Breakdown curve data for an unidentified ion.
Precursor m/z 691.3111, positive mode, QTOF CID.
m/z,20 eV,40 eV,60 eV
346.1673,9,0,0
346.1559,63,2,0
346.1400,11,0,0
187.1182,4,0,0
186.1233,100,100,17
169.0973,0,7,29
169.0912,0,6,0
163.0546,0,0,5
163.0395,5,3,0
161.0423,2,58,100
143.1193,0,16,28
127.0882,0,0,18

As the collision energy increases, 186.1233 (C8H16N3O2+) gives way to 161.0423 (C10H9S+) as the dominant ion.
What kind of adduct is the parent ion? [2M+H]+
Which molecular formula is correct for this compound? C18H23N3O2S
SMILES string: CC(=O)N1CCCN(C(=O)NC(C)c2csc3ccccc23)CC1
